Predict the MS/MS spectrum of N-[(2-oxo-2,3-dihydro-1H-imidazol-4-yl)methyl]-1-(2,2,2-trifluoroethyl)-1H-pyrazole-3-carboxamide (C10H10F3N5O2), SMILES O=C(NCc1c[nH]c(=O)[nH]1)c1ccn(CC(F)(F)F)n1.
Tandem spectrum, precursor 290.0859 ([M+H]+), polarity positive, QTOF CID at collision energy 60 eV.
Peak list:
70.0296 | 9%; 80.0373 | 3% <C4H4N2+>; 83.0112 | 12% <C2H2F3+>; 97.0405 | 32%; 108.0326 | 9%; 127.0310 | 5%; 157.0212 | 11% <C6H3F2N2O+>; 177.0276 | 100% <C6H4F3N2O+>
CCS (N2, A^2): 166.9
